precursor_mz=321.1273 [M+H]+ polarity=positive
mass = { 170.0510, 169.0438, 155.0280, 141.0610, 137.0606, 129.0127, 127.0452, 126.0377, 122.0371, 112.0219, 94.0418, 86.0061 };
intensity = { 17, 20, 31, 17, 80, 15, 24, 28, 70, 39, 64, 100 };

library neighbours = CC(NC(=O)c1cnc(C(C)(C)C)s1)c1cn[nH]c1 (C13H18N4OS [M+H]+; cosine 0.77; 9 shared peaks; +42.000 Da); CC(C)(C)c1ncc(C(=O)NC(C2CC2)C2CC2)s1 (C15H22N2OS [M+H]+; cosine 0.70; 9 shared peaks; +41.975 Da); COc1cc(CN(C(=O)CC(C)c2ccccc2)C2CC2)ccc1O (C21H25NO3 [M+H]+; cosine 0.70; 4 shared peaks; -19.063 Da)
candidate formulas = C16H20N2O3S (+1.7 ppm), C14H25O4PS (-3.4 ppm), C13H24ClF3OS (+3.7 ppm), C11H21ClN6OS (+4.4 ppm), C16H17FN2O4 (+8.7 ppm); 55 CHNOPSFCl formulas within 10 ppm
formula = C16H20N2O3S
precursor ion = C16H21N2O3S+
fragments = 137.0606 C8H9O2+, 122.0371 C7H6O2+, 86.0061 C3H4NS+
smiles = COc1cc(CNC(=O)c2cnc(C(C)(C)C)s2)ccc1O
instrument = Bruker timsTOF Pro 2
collision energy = 60 eV
ccs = 186.9
